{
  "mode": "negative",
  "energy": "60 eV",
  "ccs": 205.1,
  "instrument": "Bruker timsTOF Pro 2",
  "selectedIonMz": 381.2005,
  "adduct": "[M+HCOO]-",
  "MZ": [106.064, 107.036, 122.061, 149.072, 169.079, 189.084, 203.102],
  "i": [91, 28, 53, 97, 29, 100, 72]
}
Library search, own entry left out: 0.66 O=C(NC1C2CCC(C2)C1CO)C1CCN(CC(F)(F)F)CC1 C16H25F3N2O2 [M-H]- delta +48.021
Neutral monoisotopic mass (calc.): 336.2025
Which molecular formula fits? C16H27F3N2O2
Which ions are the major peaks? 189.084 C8H11F2N2O-, 149.072 C8H9N2O-, 122.061 C7H8NO-, 106.064 C7H8N-
Putative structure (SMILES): O=C(NCC1(O)CCCCCC1)C1CCN(CC(F)(F)F)CC1
